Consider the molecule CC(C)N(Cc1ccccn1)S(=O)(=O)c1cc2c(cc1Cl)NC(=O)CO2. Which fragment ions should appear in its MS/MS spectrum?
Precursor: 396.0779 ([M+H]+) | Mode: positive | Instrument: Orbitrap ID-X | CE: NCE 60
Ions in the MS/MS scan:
(65.0385, 15)  (80.0493, 3)  (92.0494, 20)  (93.0572, 15)  (98.9995, 3)  (107.0603, 21)  (109.0759, 9)  (110.0599, 100)
(126.0105, 3)  (139.9898, 2)  (158.0003, 4)  (170.0004, 11)  (171.0224, 15)  (182.0005, 19)  (197.9952, 7)  (200.0109, 11)
